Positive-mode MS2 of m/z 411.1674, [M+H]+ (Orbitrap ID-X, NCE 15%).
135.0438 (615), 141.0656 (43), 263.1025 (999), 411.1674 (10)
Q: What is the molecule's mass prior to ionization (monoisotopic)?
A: 410.1590
Q: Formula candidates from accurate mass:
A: C18H29ClF2N2O2S (-1.2 ppm), C11H23FN10O4S (-1.8 ppm), C11H26ClF3N8OS (+2.5 ppm), C21H22N4O5 (+2.7 ppm); 73 CHNOPSFCl formulas within 5 ppm
Q: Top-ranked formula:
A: C21H22N4O5
Q: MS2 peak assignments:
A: 263.1025 C13H15N2O4+; 141.0656 C6H9N2O2+; 135.0438 C8H7O2+
Q: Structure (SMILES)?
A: O=C(CCCNC(=O)N1CC(=O)Nc2ccccc21)NCc1ccc2c(c1)OCO2
